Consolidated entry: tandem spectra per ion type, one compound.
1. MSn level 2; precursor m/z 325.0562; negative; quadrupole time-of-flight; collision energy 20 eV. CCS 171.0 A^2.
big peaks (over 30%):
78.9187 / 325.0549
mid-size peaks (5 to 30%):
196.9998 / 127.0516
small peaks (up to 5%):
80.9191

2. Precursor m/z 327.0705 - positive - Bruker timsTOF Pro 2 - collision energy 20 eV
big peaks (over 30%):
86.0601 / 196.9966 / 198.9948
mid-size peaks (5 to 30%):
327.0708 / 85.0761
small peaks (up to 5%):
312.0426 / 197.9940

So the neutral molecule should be 326.0635 from 325.0562 as [M-H]-; 326.0632 from 327.0705 as [M+H]+.
FORMULA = C14H19BrN2O2
FRAGMENTS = from the [M+H]+ precursor, 196.9966 C9H10Br+; 86.0601 C4H8NO+; 85.0761 C4H9N2+
SMILES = O=C(NCCCC(N)=O)C(C)(C)c1ccc(Br)cc1
